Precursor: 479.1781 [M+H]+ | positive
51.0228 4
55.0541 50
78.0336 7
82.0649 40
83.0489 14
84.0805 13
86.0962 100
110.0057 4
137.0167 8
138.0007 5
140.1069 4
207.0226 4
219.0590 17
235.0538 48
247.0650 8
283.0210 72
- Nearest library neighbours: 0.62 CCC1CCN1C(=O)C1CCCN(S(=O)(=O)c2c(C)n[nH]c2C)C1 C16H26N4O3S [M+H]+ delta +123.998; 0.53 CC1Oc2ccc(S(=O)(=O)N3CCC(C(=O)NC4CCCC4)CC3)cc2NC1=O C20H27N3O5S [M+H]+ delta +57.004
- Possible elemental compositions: C22H30N4O4S2 (-0.1 ppm), C23H28F5O3P (+2.5 ppm), C15H27FN10O3S2 (+3.2 ppm); 164 CHNOPSFCl formulas within 5 ppm
- Give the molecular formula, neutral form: C22H30N4O4S2
- Proposed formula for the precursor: C22H31N4O4S2+
- SMILES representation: Cc1sc(-c2noc(C3CCC3)n2)cc1S(=O)(=O)N1CCC(C(=O)N2CCCCC2)CC1
- So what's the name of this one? 1-{[5-(5-CYCLOBUTYL-1,2,4-OXADIAZOL-3-YL)-2-METHYLTHIOPHEN-3-YL]SULFONYL}-4-(PIPERIDINE-1-CARBONYL)PIPERIDINE
- Instrument: Orbitrap ID-X
- CE: NCE 60
